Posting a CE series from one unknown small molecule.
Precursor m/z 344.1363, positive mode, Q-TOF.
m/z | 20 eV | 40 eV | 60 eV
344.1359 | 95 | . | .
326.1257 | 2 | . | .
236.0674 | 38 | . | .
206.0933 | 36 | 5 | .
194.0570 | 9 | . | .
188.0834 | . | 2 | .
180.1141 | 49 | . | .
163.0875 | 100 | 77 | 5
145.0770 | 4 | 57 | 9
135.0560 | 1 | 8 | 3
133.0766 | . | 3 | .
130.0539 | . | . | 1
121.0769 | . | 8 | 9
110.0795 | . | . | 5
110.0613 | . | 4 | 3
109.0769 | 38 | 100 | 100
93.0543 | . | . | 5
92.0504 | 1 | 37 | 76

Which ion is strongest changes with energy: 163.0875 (C9H11N2O+) at the low end, 109.0769 (C6H9N2+) at the high end.
Adduct	[M+H]+
Fragments	236.0674 C10H10N3O4+; 206.0933 C10H12N3O2+; 180.1141 C9H14N3O+; 163.0875 C9H11N2O+; 145.0770 C9H9N2+; 109.0769 C6H9N2+; 92.0504 C6H6N+
Formula	C16H17N5O4
Smiles	Cc1cccc(NC(=O)CCNC(=O)Nc2cccc([N+](=O)[O-])c2)n1
